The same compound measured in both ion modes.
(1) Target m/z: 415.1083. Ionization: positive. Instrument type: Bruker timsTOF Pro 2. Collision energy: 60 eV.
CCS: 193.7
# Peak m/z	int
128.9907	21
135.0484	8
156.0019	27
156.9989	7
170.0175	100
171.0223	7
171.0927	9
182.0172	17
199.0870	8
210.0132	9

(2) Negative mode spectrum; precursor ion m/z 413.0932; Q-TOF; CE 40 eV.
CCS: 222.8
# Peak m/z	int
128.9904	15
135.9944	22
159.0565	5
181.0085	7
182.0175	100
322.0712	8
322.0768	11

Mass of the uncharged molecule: 414.1010 from 415.1083 as [M+H]+, 414.1005 from 413.0932 as [M-H]-.
Assigned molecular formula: C19H16ClFN6O2. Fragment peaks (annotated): from the [M+H]+ precursor, 128.9907 C6H3ClF+. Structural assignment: Cc1c(C(=O)Nc2ccc3c(c2)N(C(N)=O)CC3)nnn1-c1ccc(Cl)cc1F.
